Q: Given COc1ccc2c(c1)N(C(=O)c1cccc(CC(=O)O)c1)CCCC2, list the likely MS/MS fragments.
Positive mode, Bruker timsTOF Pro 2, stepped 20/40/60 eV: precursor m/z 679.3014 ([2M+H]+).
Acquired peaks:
{340.155, 100} "C20H22NO4+", {294.149, 2} "C19H20NO2+", {163.040, 25} "C9H7O3+", {135.081, 4} "C9H11O+"
